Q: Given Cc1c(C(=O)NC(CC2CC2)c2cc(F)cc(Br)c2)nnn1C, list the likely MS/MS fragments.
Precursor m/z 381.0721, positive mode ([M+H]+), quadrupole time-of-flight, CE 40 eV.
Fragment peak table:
W ≤ 5 %: m/z 68.050 / 96.045 / 108.038 / 123.068
M 5–30 %: m/z 141.078 [C5H9N4O+] / 146.053 / 161.077 [C11H10F+] / 162.084 [C11H11F+]
S > 30 %: m/z 124.051 [C5H6N3O+] / 147.061 / 186.956 [C7H5BrF+]
